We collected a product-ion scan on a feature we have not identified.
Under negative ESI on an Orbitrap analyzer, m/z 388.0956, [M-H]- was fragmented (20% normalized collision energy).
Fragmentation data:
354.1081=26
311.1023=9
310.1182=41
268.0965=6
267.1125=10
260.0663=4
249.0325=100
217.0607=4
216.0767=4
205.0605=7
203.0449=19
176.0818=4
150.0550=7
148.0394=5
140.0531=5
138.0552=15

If [M-H]- is correct, the neutral compound is 388.0956 + 1.0073 = 389.1029 Da.
Neutral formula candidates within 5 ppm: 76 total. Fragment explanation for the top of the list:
C12H20N7O4PS -1.6 ppm, 100%
C15H21Cl2N5O3 +1.9 ppm, 88%
C13H20ClN7O3S -2.1 ppm, 100%
C14H23F3NO4PS -2.2 ppm, 100%
C18H19N3O5S -4.3 ppm, 100%
Parsimony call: C18H19N3O5S (-4.3 ppm, RDBE 11) beats C12H20N7O4PS, which covers the fragments equally but needs more heteroatom kinds.
Working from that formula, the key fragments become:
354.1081 C18H16N3O5-, loss of hydrogen sulfide (H2S)
310.1182 C17H16N3O3-, loss of CH2O2S
249.0325 C11H9N2O3S-, loss of C7H9NO2
203.0449 C10H7N2O3-, loss of C8H11NO2S
138.0552 C7H8NO2-, loss of C11H10N2O3S
Rough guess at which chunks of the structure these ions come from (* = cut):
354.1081 *CC(C=CC)=C(C(=O)O)N1C(=O)C(NC(=O)C(N)c2ccc(O)cc2)C1*
249.0325 *C(=O)NC1C(=O)N2C(C(*)=O)=C(C=CC)CSC12
203.0449 *C(=O)C(*)NC(=O)C(N)c1ccc(O)cc1
Everything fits Cefprozil, C18H19N3O5S, SMILES C1SC2C(NC(=O)C(N)c3ccc(O)cc3)C(=O)N2C(C(=O)O)=C1C=CC.
Based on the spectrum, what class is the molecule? Lactams / Beta lactams
